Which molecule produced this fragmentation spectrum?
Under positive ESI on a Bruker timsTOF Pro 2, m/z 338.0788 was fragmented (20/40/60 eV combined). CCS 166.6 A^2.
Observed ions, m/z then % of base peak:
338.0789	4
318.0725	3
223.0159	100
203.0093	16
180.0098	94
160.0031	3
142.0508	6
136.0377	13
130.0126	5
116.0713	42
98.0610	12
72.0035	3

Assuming [M+H]+, subtracting the adduct gives 338.0788 - 1.0073 = 337.0715 Da for the neutral.
95 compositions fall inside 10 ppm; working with C12H14F3N3O3S (+2.2 ppm; RDBE 6).
Formulas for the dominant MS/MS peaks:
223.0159 C7H6F3N2OS+, loss of C5H9NO2
142.0508 C6H8NO3+, loss of C6H7F3N2S
116.0713 C5H10NO2+, loss of C7H5F3N2OS
98.0610 C5H8NO+, loss of C7H7F3N2O2S
Fragments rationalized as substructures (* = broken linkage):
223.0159 *C(=O)NC(c1nc(C)cs1)C(F)(F)F
142.0508 *C(=O)N1CCC(C(=O)O)C1
116.0713 *N1CCC(C(=O)O)C1
Taken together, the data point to 1-{[2,2,2-trifluoro-1-(4-methyl-1,3-thiazol-2-yl)ethyl]carbamoyl}pyrrolidine-3-carboxylic acid (C12H14F3N3O3S; Cc1csc(C(NC(=O)N2CCC(C(=O)O)C2)C(F)(F)F)n1).
